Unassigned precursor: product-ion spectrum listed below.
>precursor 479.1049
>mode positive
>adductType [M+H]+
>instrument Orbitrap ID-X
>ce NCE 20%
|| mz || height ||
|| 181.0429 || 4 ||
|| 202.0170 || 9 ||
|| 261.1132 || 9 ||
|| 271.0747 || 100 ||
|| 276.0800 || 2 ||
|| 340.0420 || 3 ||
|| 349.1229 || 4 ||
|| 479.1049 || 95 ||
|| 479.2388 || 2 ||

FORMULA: C20H22N4O6S2
SMILES: O(C)C(=O)c1cc(S(=O)(=O)N2CCCC2C(=O)Nc2nc3ccc(OC)cc3s2)cn1C
